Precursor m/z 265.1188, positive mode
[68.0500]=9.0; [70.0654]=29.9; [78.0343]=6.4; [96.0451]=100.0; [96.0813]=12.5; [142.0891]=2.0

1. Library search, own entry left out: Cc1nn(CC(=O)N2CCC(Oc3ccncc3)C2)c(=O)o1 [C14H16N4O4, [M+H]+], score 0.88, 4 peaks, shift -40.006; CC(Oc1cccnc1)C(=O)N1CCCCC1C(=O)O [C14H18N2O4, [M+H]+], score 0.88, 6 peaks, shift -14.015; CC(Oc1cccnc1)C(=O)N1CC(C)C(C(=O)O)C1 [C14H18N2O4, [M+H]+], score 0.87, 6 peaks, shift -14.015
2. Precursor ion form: [M+H]+
3. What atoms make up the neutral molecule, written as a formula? C13H16N2O4
4. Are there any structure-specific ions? 70.0654 = pyrrolinium (proline/pyrrolidine immonium)
5. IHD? 7
6. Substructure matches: carboxylic acid, amide, pyridine, pyrrolidine
7. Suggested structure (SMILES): CC(Oc1cccnc1)C(=O)N1CCCC1C(=O)O
8. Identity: 1-[2-(pyridin-3-yloxy)propanoyl]pyrrolidine-2-carboxylic acid
9. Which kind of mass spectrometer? Bruker timsTOF Pro 2
10. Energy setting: 60 eV
11. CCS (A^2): 155.8
